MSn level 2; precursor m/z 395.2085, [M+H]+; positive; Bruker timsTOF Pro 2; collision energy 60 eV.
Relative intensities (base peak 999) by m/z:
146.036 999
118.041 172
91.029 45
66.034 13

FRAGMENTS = 146.036 C7H4N3O+, 118.041 C6H4N3+
FORMULA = C22H26N4O3
RDBE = 12
GROUPS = amide; methoxy; benzene ring; piperidine; pyrazole; pyrimidine
SMILES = N1(C(=O)c2cnn3cccnc23)CCC(CCc2cc(OC)cc(OC)c2)CC1
